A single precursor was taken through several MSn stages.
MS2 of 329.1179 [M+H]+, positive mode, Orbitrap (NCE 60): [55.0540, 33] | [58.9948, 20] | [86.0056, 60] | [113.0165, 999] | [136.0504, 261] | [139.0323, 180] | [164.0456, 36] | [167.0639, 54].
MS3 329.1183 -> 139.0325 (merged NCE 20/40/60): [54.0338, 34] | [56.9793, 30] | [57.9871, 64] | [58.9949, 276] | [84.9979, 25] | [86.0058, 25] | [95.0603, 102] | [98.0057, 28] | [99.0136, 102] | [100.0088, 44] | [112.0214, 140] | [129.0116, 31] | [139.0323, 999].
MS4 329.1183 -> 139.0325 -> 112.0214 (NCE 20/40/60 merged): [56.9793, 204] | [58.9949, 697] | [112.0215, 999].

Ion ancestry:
C15H17N6OS+ -(C9H10N4O)-> C6H7N2S+ -(CHN)-> C5H6NS+
FORMULA: C15H16N6OS
SMILES: O=C(NC1CCN(c2nccs2)CC1)c1ccc2[nH]cnc2n1
